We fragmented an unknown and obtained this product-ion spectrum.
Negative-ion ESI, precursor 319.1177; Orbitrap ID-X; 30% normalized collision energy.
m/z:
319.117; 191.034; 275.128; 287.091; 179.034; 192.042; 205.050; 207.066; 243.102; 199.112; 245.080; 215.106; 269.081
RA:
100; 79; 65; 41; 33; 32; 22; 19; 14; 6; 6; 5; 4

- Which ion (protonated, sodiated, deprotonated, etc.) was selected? [M-H]-
- Neutral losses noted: CH4O (methanol) to 287.091, CO2 (carbon dioxide) to 275.128
- What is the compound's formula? C17H20O6
- Best-matching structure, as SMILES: COc1c(C)c2c(c(O)c1CC=C(C)CCC(=O)O)C(=O)OC2
- Proper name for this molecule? mycophenolic acid
